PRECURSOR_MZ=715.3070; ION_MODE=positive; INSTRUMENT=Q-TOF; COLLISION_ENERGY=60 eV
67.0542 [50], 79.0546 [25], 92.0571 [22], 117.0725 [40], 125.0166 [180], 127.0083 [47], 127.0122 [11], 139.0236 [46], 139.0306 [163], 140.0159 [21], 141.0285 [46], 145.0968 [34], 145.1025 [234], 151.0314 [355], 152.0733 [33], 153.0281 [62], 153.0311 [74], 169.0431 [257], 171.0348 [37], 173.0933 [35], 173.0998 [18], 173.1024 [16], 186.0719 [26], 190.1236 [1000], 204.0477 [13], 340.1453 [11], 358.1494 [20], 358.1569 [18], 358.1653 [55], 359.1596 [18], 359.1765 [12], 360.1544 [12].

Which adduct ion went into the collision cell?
[2M+H]+
Molecular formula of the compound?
C21H24ClNO2
What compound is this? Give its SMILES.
O=C(NC(CCO)c1ccc(Cl)cc1)C1C2C3CC4C5C3CC2C5C41
